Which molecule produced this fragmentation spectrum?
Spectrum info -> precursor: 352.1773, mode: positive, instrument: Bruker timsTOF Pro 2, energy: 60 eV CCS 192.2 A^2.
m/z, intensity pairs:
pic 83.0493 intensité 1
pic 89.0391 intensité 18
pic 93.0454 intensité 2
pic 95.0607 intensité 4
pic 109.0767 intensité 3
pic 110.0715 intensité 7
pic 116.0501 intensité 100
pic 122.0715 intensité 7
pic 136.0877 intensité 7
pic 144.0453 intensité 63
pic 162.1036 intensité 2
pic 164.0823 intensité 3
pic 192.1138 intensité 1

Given [M+H]+, one obtains M = 352.1773 - 1.0073 = 351.1700 Da.
With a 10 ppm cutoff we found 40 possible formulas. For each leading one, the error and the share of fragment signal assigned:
C19H21N5O2 +1.4 ppm, 100%
C16H22FN5O3 -1.8 ppm, 100%
C14H22ClN9 +3.9 ppm, 100%
On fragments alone C19H21N5O2 and C14H22ClN9 are a draw. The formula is C19H21N5O2 (+1.4 ppm, RDBE 12).
So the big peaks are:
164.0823 C8H10N3O+, loss of C11H12N2O
144.0453 C9H6NO+, loss of C10H16N4O
136.0877 C7H10N3+, loss of C12H12N2O2
122.0715 C6H8N3+, loss of C13H14N2O2
116.0501 C8H6N+, loss of C11H16N4O2
110.0715 C5H8N3+, loss of C14H14N2O2
95.0607 C5H7N2+, loss of C14H15N3O2
The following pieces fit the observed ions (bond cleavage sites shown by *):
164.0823 *COCC(*)Nc1ccnc(C)n1
144.0453 *C(=O)c1cc2ccccn2c1
136.0877 *CC(*)Nc1ccnc(C)n1
122.0715 *C(*)Nc1ccnc(C)n1
Match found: C19H21N5O2 / Cc1nccc(NC2COCCC2NC(=O)c2cc3ccccn3c2)n1
